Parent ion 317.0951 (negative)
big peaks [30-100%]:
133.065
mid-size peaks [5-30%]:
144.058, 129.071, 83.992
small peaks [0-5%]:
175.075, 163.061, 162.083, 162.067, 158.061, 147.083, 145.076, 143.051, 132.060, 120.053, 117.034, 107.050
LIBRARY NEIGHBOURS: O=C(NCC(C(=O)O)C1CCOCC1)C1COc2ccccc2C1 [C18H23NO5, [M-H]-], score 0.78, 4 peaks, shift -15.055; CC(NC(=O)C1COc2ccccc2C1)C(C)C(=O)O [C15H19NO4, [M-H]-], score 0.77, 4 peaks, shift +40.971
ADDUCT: [M-H]-
FORMULA: C16H18N2O3S
PRECURSOR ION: C16H17N2O3S-
FRAGMENTS: 162.067 C10H10O2-, 144.058 C10H8O-, 143.051 C10H7O-, 133.065 C9H9O-, 129.071 C10H9-, 83.992 C3H2NS-
SMILES: COc1ccc(C2(C(=O)NCc3nccs3)CC(O)C2)cc1
INSTRUMENT: Bruker timsTOF Pro 2
COLLISION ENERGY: 40 eV
CCS: 175.3
